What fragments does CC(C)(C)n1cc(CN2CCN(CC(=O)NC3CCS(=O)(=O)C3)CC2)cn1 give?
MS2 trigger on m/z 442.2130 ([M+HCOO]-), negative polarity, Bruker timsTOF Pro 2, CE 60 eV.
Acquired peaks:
m/z 63.9634: 70.7%; 64.9713: 12.8%; 78.9866: 93.2%; 82.0302: 6.0%; 116.9992: 12.1%; 123.0913: 7.1%; 142.0982: 35.8%; 196.1446: 19.2%; 211.1279: 5.6%; 278.2005: 23.7%; 278.2212: 8.1%; 304.2158: 100.0%
Collision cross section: 207.0
